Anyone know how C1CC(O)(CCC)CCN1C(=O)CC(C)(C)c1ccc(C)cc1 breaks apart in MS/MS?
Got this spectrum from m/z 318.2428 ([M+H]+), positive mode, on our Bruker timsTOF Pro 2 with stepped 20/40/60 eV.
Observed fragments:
major (over 30%) at m/z 300.233 [C20H30NO+],133.102 [C10H13+],105.071 [C8H9+],318.243 [C20H32NO2+],126.129 [C8H16N+].
moderate (5 to 30%) at m/z 144.139 [C8H18NO+],93.071 [C7H9+],168.139 [C10H18NO+].
Ion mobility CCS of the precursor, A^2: 181.6
